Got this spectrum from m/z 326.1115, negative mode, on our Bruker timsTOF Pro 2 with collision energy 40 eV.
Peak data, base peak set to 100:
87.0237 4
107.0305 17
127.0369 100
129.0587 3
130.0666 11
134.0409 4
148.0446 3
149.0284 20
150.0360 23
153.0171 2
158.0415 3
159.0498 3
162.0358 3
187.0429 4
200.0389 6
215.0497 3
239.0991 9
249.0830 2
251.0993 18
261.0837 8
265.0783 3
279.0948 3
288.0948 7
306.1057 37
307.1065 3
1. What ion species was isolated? [M-H]-
2. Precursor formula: C18H14F2N3O-
3. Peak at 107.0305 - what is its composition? C7H4F-
4. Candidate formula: C18H15F2N3O
5. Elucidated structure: Cc1ccccc1-n1nccc1NC(=O)Cc1ccc(F)cc1F
